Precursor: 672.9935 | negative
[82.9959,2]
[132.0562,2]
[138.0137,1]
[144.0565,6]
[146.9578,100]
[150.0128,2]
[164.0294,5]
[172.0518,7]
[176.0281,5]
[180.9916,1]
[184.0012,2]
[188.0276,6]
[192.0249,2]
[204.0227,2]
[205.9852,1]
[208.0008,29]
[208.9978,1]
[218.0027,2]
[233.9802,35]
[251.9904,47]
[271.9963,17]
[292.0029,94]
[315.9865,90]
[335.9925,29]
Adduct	[2M-H]-
Neutral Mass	337.0003
Formula	C10H9F2N3O4S2
Smiles	Cc1[nH]nc(C(F)F)c1NS(=O)(=O)c1csc(C(=O)O)c1
Instrument	Bruker timsTOF Pro 2
Collision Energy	40 eV
Ccs	222.8
